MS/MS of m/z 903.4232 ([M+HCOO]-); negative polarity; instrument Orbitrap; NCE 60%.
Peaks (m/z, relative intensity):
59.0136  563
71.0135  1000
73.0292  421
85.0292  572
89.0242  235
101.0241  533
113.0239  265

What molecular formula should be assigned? C42H66O18. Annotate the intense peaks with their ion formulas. 101.0241 C4H5O3-; 85.0292 C4H5O2-; 73.0292 C3H5O2-; 71.0135 C3H3O2-; 59.0136 C2H3O2-. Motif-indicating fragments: 113.0239 = hexuronic-acid or hexose ring fragment; 59.0136 = acetate or sugar cross-ring ion. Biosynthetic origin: Terpenoids > Steroids. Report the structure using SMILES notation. COC1C(O)C(OC2CCC3(C)C(CCC4C3CCC3(C)C(C5=CC(=O)OC5)CCC43O)C2)OC(C)C1OC1OC(COC2OC(CO)C(O)C(O)C2O)C(O)C(O)C1O. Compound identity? Thevetin B. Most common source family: Apocynaceae.
